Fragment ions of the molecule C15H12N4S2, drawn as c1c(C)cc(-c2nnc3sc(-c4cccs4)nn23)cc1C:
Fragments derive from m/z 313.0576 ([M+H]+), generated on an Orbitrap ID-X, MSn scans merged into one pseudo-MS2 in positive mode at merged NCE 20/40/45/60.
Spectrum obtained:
|m/z|интенсивность %|отнесение|
|:---|:---|:---|
|313.057|100|C15H13N4S2+|
|132.081|61||
|123.001|58||
|95.990|47||
|79.029|43||
|126.967|25||
|44.979|20||
|105.070|17|C8H9+|
|79.054|15||
|77.038|14|C6H5+|
|68.979|12||
|124.009|12||
|52.018|10||
|70.995|10||
|95.049|9||
|103.054|8|C8H7+|
|53.013|6||
|69.987|6||
|69.974|5||
|51.023|5||
